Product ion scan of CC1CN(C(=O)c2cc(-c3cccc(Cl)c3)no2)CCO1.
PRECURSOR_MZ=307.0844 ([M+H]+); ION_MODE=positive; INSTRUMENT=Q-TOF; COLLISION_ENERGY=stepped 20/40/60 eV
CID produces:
111.0003, 74 = C6H4Cl+ | 150.0114, 39 = C8H5ClN+ | 178.0060, 100 = C9H5ClNO+ | 249.0424, 22 = C12H10ClN2O2+ | 250.0263, 20 = C12H9ClNO3+ | 307.0845, 63 = C15H16ClN2O3+
